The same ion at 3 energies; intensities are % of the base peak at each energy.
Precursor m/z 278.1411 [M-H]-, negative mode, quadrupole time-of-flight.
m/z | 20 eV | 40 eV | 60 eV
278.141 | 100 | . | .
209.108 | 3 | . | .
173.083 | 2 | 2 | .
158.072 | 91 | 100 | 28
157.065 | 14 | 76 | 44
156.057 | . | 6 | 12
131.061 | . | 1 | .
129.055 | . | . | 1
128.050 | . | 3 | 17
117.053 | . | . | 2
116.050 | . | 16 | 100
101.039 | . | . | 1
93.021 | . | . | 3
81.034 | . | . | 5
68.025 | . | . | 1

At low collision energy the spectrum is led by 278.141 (C16H16N5-); at high energy, 116.050 (C8H6N-) takes over.
Question: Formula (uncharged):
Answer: C16H17N5
Question: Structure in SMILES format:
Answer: Cc1ncccc1CNC(c1ccccc1)c1nnc[nH]1
